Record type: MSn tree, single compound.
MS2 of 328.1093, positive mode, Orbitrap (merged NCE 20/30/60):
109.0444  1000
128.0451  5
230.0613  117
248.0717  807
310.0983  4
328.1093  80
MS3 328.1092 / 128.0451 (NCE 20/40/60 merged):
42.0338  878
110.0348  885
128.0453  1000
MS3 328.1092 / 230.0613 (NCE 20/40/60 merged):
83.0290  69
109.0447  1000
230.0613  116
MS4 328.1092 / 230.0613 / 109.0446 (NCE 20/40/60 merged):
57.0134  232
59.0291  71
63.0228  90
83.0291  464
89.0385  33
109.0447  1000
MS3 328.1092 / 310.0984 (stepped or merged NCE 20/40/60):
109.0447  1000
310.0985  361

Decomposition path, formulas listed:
C17H15FN3O3+, minus C4H6N2O gives C13H9FNO2+, minus C6H3NO2 gives C7H6F+
C17H15FN3O3+, minus H2O gives C17H13FN3O2+
Which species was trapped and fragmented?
[M+H]+
What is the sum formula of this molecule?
C17H14FN3O3
Top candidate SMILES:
Cc1cc(NC(=O)c2cccn(Cc3ccccc3F)c2=O)no1
